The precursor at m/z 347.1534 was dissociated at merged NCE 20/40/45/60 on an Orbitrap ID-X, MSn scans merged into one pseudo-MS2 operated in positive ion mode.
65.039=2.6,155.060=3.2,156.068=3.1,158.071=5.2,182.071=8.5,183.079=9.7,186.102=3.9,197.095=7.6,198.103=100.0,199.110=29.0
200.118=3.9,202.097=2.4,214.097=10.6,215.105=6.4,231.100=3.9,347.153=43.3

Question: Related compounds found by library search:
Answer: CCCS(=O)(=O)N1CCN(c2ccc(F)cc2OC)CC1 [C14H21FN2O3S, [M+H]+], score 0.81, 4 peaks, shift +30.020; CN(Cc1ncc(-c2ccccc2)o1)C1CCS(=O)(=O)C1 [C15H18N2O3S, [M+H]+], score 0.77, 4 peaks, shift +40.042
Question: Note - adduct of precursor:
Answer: [M+H]+
Question: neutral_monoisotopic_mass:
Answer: 346.1463
Question: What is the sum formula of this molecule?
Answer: C17H22N4O2S
Question: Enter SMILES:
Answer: n1c(C)cc(C)nc1Nc1ccc(S(=O)(=O)N2CCCCC2)cc1
